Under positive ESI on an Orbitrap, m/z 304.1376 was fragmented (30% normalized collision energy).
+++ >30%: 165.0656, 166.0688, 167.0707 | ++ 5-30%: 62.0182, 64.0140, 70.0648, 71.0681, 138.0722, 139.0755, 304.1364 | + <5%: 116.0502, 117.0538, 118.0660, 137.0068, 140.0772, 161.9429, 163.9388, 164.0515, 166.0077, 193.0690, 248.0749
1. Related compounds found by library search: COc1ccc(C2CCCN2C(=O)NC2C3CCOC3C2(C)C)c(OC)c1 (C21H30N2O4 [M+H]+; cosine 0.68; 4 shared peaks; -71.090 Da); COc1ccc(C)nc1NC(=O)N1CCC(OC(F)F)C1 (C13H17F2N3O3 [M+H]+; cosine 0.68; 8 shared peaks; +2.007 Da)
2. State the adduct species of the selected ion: [M+Na]+
3. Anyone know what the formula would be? C12H19N5O3
4. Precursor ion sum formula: C12H19N5NaO3+
5. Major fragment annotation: 70.0648 C4H8N+
6. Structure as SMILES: CC(C)(C)n1nnc(C(=O)N2CCCCC2C(=O)O)n1
